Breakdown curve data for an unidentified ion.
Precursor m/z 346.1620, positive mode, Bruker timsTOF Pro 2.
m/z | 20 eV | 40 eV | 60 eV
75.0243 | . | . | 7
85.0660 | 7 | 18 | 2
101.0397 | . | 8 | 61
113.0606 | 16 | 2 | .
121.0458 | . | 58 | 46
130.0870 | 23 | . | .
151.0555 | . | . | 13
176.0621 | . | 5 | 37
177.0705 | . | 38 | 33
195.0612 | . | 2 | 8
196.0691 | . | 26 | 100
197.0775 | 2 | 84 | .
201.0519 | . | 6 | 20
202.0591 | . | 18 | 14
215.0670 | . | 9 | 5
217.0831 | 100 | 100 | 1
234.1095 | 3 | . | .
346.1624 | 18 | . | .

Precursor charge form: [M+H]+. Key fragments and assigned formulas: 217.0831 C14H11F2+, 177.0705 C11H10FO+, 176.0621 C14H8+, 151.0555 C9H8FO+, 130.0870 C6H12NO2+, 113.0606 C6H9O2+, 85.0660 C5H9O+. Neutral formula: C20H21F2NO2. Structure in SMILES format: O=C(NC(Cc1cccc(F)c1)c1cccc(F)c1)C1CCOCC1.
